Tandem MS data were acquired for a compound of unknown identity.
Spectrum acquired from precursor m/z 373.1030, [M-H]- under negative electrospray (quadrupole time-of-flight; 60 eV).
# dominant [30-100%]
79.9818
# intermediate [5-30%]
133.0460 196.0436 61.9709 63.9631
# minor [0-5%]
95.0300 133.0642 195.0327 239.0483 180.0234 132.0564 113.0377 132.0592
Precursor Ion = C19H18FN2O3S-
Formula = C19H19FN2O3S
Smiles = NS(=O)(=O)c1cc(C(=O)NC2CCc3cc(F)ccc32)cc2c1CCC2
